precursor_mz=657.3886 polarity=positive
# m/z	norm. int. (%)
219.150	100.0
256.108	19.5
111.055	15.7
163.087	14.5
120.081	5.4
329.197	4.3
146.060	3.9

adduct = [2M+H]+
formula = C18H24N4O2
precursor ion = C36H49N8O4+
fragments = 256.108 C14H14N3O2+, 219.150 C13H19N2O+, 111.055 C5H7N2O+
smiles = CCC(C)NC(=O)c1ccc(NCc2nnc(C3CC3)o2)c(C)c1
instrument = Bruker timsTOF Pro 2
collision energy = 60 eV
ccs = 255.1
